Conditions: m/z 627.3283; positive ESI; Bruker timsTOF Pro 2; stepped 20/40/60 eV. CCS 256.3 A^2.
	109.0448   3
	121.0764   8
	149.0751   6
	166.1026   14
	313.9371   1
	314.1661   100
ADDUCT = [2M+H]+
FORMULA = C18H20FN3O
SMILES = O=C(C1CCc2[nH]ncc2C1)N1CC(Cc2ccccc2F)C1
